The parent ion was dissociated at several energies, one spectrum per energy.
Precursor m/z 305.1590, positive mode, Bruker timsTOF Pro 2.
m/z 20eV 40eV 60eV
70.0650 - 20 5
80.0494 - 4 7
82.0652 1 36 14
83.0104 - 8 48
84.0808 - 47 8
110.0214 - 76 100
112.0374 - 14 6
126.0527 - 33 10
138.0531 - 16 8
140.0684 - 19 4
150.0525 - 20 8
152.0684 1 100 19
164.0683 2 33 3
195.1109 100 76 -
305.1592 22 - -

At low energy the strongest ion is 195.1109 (C8H14F3N2+), but at high energy 110.0214 (C3H3F3N+) outgrows it.
What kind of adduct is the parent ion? [M+H]+
Major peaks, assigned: 195.1109 C8H14F3N2+, 164.0683 C7H9F3N+, 152.0684 C6H9F3N+, 150.0525 C6H7F3N+, 140.0684 C5H9F3N+, 138.0531 C5H7F3N+, 126.0527 C4H7F3N+, 112.0374 C3H5F3N+
State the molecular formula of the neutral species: C13H19F3N4O
Top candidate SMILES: FC(F)(F)CN1CCCN(Cc2noc(C3CC3)n2)CC1
What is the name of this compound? 1-[(5-cyclopropyl-1,2,4-oxadiazol-3-yl)methyl]-4-(2,2,2-trifluoroethyl)-1,4-diazepane
